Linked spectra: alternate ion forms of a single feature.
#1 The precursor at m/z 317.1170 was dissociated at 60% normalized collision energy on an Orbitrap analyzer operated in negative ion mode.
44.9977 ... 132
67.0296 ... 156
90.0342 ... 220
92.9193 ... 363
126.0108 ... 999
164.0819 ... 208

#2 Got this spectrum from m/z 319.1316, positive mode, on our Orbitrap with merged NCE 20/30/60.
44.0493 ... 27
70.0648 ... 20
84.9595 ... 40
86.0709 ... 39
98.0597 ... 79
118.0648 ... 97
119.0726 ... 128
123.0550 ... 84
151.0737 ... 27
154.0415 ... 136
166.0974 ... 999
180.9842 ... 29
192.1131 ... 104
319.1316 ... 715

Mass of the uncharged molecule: 318.1243 from 317.1170 as [M-H]-, 318.1243 from 319.1316 as [M+H]+.
1. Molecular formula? C16H19ClN4O
2. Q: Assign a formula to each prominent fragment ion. from the [M+H]+ precursor, 192.1131 C10H14N3O+, 166.0974 C8H12N3O+, 154.0415 C8H9ClN+, 119.0726 C8H9N+, 118.0648 C8H8N+
3. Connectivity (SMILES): CCc1cc(=O)nc(N2CCN(c3ccccc3Cl)CC2)[nH]1
